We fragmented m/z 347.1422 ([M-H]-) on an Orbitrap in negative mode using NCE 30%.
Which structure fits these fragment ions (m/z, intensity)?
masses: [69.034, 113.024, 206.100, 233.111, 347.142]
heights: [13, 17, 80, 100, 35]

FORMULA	C18H24N2O3S
SMILES	CC(C)(C)C1CCc2c(sc(NC(=O)CCCC(=O)O)c2C#N)C1
NAME	5-[(6-tert-butyl-3-cyano-4,5,6,7-tetrahydro-1-benzothiophen-2-yl)amino]-5-oxopentanoic acid
